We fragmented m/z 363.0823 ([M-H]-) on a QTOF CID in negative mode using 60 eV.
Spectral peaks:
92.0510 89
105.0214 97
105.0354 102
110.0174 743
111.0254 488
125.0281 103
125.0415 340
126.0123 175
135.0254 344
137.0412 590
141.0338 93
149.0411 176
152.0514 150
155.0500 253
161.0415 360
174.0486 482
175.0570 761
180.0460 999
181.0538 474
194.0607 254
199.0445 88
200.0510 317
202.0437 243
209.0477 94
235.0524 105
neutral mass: 364.0893
precursor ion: C17H16FN2O4S-
fragments: 125.0415 C7H6FO-, 111.0254 C6H4FO-, 110.0174 C6H3FO-, 92.0510 C6H6N-
formula: C17H17FN2O4S
rdbe: 10
groups: amide; methoxy; aniline nitrogen; sulfonamide; benzene ring; aryl fluoride
smiles: COc1ccc(S(=O)(=O)Nc2cccc(C(=O)NC3CC3)c2)c(F)c1
name: N-cyclopropyl-3-(2-fluoro-4-methoxybenzenesulfonamido)benzamide
